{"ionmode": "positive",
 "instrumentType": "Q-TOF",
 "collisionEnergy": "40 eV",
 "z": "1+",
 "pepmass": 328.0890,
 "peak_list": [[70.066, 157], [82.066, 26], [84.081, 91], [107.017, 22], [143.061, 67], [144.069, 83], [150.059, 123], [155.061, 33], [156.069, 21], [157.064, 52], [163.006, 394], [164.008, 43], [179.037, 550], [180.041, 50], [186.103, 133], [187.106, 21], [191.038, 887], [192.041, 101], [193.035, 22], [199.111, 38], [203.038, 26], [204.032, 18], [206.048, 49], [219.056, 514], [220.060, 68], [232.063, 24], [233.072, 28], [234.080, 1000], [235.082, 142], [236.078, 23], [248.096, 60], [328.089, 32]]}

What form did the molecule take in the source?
[M+H]+
Exact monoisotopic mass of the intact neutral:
327.0808
Assign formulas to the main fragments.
234.080 C12H13ClN3+, 191.038 C10H8ClN2+, 179.037 C9H8ClN2+, 163.006 C8H4ClN2+, 70.066 C4H8N+
Which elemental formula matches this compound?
C14H18ClN3O2S
From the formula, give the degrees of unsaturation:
7
Which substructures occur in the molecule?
tertiary amine; aniline nitrogen; nitrile; benzene ring; piperazine; aryl chloride
What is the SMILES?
CS(=O)(=O)CCN1CCN(c2ccc(C#N)cc2Cl)CC1
